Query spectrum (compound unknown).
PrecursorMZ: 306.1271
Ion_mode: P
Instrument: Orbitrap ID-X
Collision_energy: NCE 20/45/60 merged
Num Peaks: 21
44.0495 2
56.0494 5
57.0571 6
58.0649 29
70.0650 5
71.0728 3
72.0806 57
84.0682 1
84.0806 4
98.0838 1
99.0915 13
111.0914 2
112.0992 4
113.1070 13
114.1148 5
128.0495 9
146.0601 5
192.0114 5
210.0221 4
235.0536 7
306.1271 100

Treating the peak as [M+H]+ leaves a neutral of 306.1271 - 1.0073 = 305.1198 Da.
20 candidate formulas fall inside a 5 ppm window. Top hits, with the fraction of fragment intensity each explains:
C15H19N3O2S +0.1 ppm, 98%
C13H13F2N7 -0.7 ppm, 92%
C8H19N9S2 -2.2 ppm, 90%
C10H20ClN7S +2.9 ppm, 93%
C8H22ClFN5O2P +4.8 ppm, 90%
The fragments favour C15H19N3O2S (+0.1 ppm; RDBE 8).
The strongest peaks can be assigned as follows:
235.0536 C11H11N2O2S+, loss of C4H9N
128.0495 C9H6N+, loss of C6H14N2O2S
113.1070 C6H13N2+, loss of C9H7NO2S
99.0915 C5H11N2+, loss of C10H9NO2S
72.0806 C4H10N+, loss of C11H10N2O2S
58.0649 C3H8N+, loss of C12H12N2O2S
57.0571 C3H7N+, loss of C12H13N2O2S
Identified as CCN1CCN(S(=O)(=O)c2cccc3cccnc23)CC1 (molecular formula C15H19N3O2S).
